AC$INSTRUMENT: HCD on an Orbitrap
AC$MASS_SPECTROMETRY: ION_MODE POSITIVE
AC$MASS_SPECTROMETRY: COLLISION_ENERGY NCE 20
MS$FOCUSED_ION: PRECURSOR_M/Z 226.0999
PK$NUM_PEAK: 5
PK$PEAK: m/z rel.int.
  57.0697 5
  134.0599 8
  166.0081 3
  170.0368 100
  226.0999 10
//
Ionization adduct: [M+H-H2O]+. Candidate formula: C12H18ClNO2. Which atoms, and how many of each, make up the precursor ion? C12H17ClNO+. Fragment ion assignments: 170.0368 C8H9ClNO+; 134.0599 C8H8NO+; 57.0697 C4H9+. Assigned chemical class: Benzenoids > Phenols > Halophenols. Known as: Hoku-81. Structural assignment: CC(C)(C)NCC(O)c1ccc(O)cc1Cl.
